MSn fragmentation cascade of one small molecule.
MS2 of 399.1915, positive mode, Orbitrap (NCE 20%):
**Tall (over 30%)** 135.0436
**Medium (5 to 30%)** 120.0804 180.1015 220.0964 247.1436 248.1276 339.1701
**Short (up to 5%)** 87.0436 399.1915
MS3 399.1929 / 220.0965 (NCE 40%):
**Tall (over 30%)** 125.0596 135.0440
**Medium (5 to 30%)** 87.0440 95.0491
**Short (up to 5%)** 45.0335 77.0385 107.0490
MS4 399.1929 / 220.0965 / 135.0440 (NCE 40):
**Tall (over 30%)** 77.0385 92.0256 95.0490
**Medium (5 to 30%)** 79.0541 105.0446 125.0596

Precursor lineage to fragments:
C22H27N2O5+, minus C10H13NO2 gives C12H14NO3+, minus C4H7NO gives C8H7O2+
1. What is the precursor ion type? [M+H]+
2. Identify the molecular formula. C22H26N2O5
3. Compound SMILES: COC(=O)C(Cc1ccccc1)NC(=O)CCCNC(=O)c1cccc(OC)c1
